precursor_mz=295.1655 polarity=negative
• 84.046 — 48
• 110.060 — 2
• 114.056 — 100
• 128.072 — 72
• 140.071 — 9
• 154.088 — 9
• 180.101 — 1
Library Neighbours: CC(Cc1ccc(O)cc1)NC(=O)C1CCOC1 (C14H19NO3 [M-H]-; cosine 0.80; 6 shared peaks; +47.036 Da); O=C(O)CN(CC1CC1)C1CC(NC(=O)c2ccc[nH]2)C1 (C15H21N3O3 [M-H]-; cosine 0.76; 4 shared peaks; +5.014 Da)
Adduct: [M-H]-
Formula: C15H24N2O4
Smiles: O=C(O)CN(CC1CC1)C1CC(NC(=O)C2CCOC2)C1
Instrument: Bruker timsTOF Pro 2
Collision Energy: 40 eV
Ccs: 183.1
